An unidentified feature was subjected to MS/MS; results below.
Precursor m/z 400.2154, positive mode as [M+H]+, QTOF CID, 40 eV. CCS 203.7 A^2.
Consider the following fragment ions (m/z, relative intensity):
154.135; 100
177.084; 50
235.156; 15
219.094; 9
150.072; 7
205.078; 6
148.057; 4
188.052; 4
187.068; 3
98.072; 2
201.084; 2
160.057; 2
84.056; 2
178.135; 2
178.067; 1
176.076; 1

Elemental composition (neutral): C21H26FN5O2
In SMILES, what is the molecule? CC(=O)NC(Cc1c[nH]c2cc(F)ccc12)C(=O)Nc1cc(CC(C)(C)C)[nH]n1
Chemical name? N-[3-(2,2-dimethylpropyl)-1H-pyrazol-5-yl]-2-acetamido-3-(6-fluoro-1H-indol-3-yl)propanamide
